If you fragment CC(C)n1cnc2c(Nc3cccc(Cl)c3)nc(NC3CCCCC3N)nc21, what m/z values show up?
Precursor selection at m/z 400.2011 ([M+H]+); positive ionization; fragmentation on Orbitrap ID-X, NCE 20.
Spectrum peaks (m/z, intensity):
<masses>400.2011 383.1748 303.1123 98.0963</masses>
<heights>1.00 0.55 0.30 0.08</heights>
<label>"C20H27ClN7+" "C20H24ClN6+" "C14H16ClN6+" "C6H12N+"</label>
